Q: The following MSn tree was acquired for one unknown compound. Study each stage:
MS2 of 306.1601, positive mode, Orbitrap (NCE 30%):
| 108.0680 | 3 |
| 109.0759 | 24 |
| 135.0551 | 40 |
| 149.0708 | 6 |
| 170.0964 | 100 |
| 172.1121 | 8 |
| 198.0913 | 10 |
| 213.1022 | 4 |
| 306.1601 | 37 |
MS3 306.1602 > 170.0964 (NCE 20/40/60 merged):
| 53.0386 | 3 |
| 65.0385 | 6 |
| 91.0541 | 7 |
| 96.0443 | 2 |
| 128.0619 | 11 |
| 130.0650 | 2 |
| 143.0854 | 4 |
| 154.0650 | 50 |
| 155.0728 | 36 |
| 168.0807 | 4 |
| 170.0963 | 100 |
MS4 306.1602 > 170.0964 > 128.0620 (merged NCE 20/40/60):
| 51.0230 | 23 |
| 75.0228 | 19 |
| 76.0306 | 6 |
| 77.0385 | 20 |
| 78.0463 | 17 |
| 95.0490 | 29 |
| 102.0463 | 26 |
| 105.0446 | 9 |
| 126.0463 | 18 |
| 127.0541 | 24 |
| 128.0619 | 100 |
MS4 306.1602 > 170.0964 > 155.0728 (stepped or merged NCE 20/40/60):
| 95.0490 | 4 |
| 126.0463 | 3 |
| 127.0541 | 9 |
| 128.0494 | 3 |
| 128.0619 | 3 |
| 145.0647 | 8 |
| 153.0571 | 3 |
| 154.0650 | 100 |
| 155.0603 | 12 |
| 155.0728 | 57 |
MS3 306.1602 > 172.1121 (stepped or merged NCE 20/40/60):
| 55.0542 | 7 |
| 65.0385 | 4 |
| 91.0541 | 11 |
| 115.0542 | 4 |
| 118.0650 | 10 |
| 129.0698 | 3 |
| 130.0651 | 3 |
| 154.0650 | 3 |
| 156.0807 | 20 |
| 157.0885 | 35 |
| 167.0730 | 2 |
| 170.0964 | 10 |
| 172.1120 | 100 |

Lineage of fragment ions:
C19H20N3O+ -(C7H8N2O)-> C12H12N+ -(C2H4N)-> C10H8+
C19H20N3O+ -(C7H8N2O)-> C12H12N+ -(CH3)-> C11H9N+
C19H20N3O+ -(C7H6N2O)-> C12H14N+
{"adduct": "[M+H]+", "formula": "C19H19N3O", "smiles": "Cc1ccc(-n2cccc2CC(=O)NCc2ccncc2)cc1", "name": "2-[1-(4-METHYLPHENYL)-1H-PYRROL-2-YL]-N-[(PYRIDIN-4-YL)METHYL]ACETAMIDE"}
